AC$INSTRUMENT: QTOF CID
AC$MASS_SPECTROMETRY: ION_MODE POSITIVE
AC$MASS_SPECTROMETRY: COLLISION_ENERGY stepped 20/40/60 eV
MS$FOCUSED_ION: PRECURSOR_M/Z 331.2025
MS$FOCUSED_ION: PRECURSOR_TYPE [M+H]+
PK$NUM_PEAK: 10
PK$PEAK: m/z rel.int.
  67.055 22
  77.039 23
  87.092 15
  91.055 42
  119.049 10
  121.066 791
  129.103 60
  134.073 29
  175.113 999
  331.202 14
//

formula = C19H26N2O3
smiles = COc1ccc(C2(C(=O)N3CCN(C(C)=O)CC3)CCCC2)cc1
name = 1-{4-[1-(4-methoxyphenyl)cyclopentanecarbonyl]piperazin-1-yl}ethan-1-one
